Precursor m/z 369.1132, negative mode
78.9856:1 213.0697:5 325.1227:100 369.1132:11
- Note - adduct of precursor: [M-H]-
- Which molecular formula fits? C16H22N2O6S
- Proposed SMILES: CC(NC(=O)C1(C(=O)O)CCOCC1)c1cccc(NS(C)(=O)=O)c1
- Instrument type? Orbitrap ID-X
- CE: NCE 15
